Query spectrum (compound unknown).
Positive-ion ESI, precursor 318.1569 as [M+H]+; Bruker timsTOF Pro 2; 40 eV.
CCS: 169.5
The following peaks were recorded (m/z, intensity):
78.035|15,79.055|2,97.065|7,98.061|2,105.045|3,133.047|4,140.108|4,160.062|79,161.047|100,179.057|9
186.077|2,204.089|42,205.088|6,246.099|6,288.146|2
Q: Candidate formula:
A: C15H19N5O3
Q: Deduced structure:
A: Cn1nnc2c(C(=O)N3CCOCC3C3CCCO3)ccnc21
Q: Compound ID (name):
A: 4-{3-methyl-3H-[1,2,3]triazolo[4,5-b]pyridine-7-carbonyl}-3-(oxolan-2-yl)morpholine
